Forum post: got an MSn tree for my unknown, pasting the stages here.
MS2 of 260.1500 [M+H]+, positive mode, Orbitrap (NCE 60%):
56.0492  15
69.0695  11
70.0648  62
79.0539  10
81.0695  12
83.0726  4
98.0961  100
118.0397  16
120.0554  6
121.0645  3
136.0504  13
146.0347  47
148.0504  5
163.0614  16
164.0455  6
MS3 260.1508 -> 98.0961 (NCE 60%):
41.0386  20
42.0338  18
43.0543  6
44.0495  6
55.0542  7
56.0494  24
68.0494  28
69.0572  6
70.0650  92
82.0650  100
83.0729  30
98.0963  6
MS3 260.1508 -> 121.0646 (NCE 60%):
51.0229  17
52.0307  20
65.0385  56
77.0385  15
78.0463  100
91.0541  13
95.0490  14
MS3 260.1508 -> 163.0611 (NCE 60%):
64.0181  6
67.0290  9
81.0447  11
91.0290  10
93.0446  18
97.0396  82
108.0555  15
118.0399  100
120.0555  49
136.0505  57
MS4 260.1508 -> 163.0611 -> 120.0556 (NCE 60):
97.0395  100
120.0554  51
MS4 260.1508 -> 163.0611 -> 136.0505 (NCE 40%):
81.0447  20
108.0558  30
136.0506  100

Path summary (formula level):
C13H18N5O+ -(C7H6N4O)-> C6H12N+
C13H18N5O+ -(C6H11N)-> C7H7N4O+ -(CHNO)-> C6H6N3+
C13H18N5O+ -(C6H11N)-> C7H7N4O+ -(CHN)-> C6H6N3O+
{"formula": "C13H17N5O", "smiles": "CC1NCCCC1NC(=O)c1cnc2nccn2c1"}
